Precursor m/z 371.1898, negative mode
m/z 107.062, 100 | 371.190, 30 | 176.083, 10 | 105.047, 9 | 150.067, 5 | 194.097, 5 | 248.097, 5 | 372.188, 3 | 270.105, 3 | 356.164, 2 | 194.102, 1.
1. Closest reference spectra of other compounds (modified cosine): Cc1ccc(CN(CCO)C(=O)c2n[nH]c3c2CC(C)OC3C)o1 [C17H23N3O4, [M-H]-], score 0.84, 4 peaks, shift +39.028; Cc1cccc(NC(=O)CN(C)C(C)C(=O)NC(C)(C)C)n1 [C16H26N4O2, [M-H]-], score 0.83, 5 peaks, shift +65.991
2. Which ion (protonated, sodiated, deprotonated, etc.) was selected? [M-H]-
3. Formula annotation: C20H25FN4O2
4. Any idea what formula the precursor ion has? C20H24FN4O2-
5. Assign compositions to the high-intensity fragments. 270.105 C15H13FN3O-; 248.097 C13H13FN2O2-; 176.083 C9H10N3O-; 150.067 C7H8N3O-; 107.062 C6H7N2-
6. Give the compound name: N-{1-[5-fluoro-2-(4-hydroxypiperidin-1-yl)phenyl]ethyl}-1H,4H,5H,6H-cyclopenta[c]pyrazole-3-carboxamide
7. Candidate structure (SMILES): CC(NC(=O)c1n[nH]c2c1CCC2)c1cc(F)ccc1N1CCC(O)CC1
8. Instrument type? Bruker timsTOF Pro 2
9. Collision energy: 40 eV
10. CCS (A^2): 200.7
